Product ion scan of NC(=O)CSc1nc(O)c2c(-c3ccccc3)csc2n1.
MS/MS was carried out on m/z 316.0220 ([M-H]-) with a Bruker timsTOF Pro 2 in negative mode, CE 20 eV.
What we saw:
242.0396	100
243.0235	4
273.0165	18	C13H9N2OS2-
298.9957	11	C14H7N2O2S2-
316.0223	29	C14H10N3O2S2-
Collision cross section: 245.2
